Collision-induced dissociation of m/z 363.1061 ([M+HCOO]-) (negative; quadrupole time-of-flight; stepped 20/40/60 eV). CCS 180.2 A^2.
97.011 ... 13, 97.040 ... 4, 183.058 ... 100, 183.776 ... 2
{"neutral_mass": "318.1072", "candidate_formulas": "C21H18OS (+0.2 ppm), C11H22ClF2N2O2P (+1.1 ppm), C13H22N2O3S2 (+2.2 ppm), C16H13F3N4 (-4.2 ppm), C14H15FN6S (+5.0 ppm); 62 CHNOPSFCl formulas within 10 ppm", "formula": "C13H22N2O3S2", "fragments": "183.058 C8H11N2OS-; 97.040 C4H5N2O-; 97.011 C5H5S-", "smiles": "CCS(=O)(=O)CC(C)N(C)C(=O)NCc1sccc1C"}
